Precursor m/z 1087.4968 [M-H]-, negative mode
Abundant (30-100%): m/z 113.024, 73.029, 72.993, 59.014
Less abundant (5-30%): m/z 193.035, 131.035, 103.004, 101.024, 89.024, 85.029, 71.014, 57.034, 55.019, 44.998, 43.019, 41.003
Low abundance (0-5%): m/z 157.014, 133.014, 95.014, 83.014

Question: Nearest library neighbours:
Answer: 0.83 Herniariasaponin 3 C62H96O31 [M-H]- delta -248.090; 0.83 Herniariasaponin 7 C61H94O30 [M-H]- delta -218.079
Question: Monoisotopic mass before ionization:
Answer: 1088.5040
Question: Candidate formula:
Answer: C52H80O24
Question: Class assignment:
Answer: Lipids and lipid-like molecules > Prenol lipids > Terpene glycosides
Question: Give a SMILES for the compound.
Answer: CC1OC(OC2C(OC(=O)C34CCC(C)(C)CC3C3=CCC5C6(C)CC(O)C(OC7OC(C(=O)O)C(O)C(O)C7O)C(C)(C(=O)O)C6CCC5(C)C3(C)CC4)OCC(O)C2O)C(O)C(O)C1OC1OCC(O)C(O)C1O
Question: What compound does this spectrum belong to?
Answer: 3-GluA-28-Xyl(1-4)Rha(1-2)Ara Medicagenic acid (NMR)
Question: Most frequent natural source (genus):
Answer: Medicago
Question: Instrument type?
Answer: Orbitrap ID-X, MSn scans merged into one pseudo-MS2
Question: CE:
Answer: NCE 20/40/45/60 merged
